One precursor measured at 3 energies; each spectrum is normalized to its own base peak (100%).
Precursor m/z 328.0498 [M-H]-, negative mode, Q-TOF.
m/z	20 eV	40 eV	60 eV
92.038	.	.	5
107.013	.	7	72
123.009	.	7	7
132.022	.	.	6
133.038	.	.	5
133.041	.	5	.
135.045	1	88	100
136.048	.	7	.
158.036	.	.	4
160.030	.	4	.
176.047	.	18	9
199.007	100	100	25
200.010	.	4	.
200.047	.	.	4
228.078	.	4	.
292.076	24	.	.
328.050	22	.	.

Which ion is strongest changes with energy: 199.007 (C8H7O4S-) at the low end, 135.045 (C8H7O2-) at the high end.
Main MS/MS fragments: 199.007 C8H7O4S-; 135.045 C8H7O2-; 107.013 C6H3O2-. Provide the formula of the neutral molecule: C13H15NO7S. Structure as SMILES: O=C(O)C1CC(O)CN1S(=O)(=O)c1ccc2c(c1)OCCO2.
